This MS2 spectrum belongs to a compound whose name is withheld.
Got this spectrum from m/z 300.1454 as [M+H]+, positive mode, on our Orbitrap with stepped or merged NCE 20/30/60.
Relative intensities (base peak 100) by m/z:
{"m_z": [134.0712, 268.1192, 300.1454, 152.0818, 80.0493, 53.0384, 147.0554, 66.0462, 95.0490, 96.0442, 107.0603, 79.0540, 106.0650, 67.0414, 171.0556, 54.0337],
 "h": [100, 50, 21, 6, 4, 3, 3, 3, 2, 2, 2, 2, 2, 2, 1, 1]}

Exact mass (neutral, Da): 299.1382
Losses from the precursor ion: CH4O (methanol) to 268.1192
What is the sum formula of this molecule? C15H17N5O2
Ring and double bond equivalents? 10
Compound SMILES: COCc1nc2n(n1)CC(Nc1nc3ccccc3o1)CC2
